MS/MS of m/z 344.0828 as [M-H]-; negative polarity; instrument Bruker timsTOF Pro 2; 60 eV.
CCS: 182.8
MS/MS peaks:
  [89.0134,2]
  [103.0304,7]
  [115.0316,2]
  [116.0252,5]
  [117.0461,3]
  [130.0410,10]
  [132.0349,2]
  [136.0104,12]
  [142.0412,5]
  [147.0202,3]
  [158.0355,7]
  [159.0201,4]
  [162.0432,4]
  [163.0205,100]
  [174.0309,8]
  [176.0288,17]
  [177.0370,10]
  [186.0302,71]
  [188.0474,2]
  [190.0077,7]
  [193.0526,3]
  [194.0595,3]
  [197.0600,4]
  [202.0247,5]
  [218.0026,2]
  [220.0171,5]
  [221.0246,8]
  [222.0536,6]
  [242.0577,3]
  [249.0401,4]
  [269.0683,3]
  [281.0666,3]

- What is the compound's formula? C15H15N5O3S
- Which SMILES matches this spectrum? COC(=O)c1cc(C)nc2nc(SCc3cnn(C)c3)[nH]c(=O)c12
